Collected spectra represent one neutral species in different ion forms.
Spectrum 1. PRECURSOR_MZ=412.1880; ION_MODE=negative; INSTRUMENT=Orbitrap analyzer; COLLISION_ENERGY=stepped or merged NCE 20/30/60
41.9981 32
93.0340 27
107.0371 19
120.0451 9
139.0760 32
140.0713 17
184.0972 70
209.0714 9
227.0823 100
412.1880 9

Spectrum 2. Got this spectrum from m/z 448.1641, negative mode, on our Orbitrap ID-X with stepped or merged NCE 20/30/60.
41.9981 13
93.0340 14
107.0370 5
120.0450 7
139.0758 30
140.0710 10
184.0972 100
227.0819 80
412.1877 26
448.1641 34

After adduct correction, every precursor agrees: 413.1953 from 412.1880 as [M-H]-; 413.1947 from 448.1641 as [M+Cl]-.
FORMULA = C22H27N3O5
FRAGMENTS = from the [M-H]- precursor, 227.0823 C13H11N2O2-; 184.0972 C9H14NO3-; 139.0760 C8H11O2-; 93.0340 C6H5O-; 41.9981 CNO-
SMILES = NC(=O)c1ccccc1Oc1ccc(NC(=O)NC(CCO)C2CCOCC2)cc1
